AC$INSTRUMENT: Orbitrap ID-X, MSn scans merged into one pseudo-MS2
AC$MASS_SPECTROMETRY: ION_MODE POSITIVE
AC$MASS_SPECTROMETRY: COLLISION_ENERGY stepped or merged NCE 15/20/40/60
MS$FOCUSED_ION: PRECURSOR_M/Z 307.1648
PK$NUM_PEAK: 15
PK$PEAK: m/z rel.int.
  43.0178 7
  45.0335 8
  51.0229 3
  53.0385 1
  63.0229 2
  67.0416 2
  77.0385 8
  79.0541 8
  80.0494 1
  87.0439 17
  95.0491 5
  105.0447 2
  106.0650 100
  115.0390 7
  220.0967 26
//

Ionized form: [M+H]+
MONOISOTOPIC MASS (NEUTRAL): 306.1580
So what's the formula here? C16H22N2O4
MS2 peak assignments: 220.0967 C12H14NO3+, 106.0650 C7H8N+, 87.0439 C4H7O2+
What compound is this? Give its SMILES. O=C(O)CCCC(=O)Nc1ccc(CN2CCOCC2)cc1
